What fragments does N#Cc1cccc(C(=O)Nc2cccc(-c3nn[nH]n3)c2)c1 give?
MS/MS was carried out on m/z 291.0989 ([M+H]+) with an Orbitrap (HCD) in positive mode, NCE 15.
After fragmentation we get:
81.0692	42
130.0282	591
135.0545	185
221.0718	62	C14H9N2O+
245.0820	65
248.0818	708
263.0927	999
291.0994	371	C15H11N6O+
